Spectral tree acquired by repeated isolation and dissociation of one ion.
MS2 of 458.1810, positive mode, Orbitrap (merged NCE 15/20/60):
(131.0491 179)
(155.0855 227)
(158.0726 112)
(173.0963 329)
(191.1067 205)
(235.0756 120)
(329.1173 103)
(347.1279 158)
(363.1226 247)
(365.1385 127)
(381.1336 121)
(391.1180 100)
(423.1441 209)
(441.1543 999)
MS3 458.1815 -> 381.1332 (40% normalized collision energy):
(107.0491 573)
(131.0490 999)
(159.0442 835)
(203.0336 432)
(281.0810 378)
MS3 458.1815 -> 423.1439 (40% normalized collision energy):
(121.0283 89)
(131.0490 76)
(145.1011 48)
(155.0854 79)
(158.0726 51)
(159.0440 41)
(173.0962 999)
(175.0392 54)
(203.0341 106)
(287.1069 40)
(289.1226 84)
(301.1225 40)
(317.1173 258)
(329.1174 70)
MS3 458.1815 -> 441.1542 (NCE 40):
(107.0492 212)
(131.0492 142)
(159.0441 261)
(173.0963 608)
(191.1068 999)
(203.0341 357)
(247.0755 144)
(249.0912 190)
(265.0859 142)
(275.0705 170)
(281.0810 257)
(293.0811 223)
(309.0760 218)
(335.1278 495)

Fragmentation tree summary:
C24H28NO8+ -(C2H7NO2)-> C22H21O6+
C24H28NO8+ -(H5NO)-> C24H23O7+
C24H28NO8+ -(H3N)-> C24H25O8+
Question: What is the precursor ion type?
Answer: [M+NH4]+
Question: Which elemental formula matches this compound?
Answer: C24H24O8
Question: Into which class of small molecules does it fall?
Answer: Lipids and lipid-like molecules > Fatty Acyls > Fatty acid esters
Question: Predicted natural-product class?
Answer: Shikimates and Phenylpropanoids; Lignans; Neolignans
Question: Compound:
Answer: Butyrolactone III
Question: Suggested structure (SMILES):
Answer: Oc1ccc(C2=C(O)C(=O)OC2(Cc2ccc(O)c(CC3OC3(C)C)c2)C(=O)OC)cc1
